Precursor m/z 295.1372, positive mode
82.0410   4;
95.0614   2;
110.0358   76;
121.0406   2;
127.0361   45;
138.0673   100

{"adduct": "[M+H]+", "formula": "C14H16F2N4O", "fragments": "138.0673 C6H8N3O+, 127.0361 C7H5F2+, 110.0358 C4H4N3O+", "smiles": "CCn1cc(NC(=O)N(C)Cc2ccc(F)cc2F)cn1", "name": "1-[(2,4-difluorophenyl)methyl]-3-(1-ethyl-1H-pyrazol-4-yl)-1-methylurea", "instrument": "Bruker timsTOF Pro 2", "collision_energy": "40 eV", "ccs": "170.9"}
